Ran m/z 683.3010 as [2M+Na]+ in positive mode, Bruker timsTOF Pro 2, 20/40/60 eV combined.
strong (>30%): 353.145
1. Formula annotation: C16H21F3N2O2
2. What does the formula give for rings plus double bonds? 6
